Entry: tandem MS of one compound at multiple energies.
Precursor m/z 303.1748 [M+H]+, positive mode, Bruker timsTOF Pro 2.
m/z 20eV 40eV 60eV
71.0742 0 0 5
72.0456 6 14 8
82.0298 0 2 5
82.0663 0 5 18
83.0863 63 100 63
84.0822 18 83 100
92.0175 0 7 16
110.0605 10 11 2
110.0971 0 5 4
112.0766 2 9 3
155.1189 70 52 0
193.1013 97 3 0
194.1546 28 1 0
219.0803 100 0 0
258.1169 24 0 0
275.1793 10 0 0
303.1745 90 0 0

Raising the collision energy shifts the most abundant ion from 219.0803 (C8H15N2O3S+) to 84.0822 (C5H10N+).
1. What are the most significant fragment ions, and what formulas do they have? 275.1793 C13H27N2O2S+, 258.1169 C12H20NO3S+, 219.0803 C8H15N2O3S+, 194.1546 C12H20NO+, 193.1013 C7H17N2O2S+, 110.0605 C6H8NO+, 92.0175 C2H6NOS+, 84.0822 C5H10N+
2. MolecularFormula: C14H26N2O3S
3. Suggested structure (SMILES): C=C(C)C(C)(C)C(=O)N1CCCC(S(=O)(=O)N(C)C)C1
